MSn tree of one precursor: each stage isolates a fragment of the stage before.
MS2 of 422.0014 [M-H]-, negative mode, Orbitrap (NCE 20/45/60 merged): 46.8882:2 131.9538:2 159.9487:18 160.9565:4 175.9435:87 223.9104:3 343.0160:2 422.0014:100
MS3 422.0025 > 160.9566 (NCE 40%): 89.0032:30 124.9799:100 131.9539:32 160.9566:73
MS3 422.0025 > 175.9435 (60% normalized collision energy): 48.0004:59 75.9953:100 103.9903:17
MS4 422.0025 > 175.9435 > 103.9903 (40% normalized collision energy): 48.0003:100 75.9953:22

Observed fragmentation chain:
C19H14Cl2NO4S- -(C13H11NO3S)-> C6H3Cl2O-
{"formula": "C19H15Cl2NO4S", "smiles": "c1c(Cl)cc(Cl)c(O)c1S(=O)(=O)Nc1cc(-c2ccccc2)ccc1OC"}
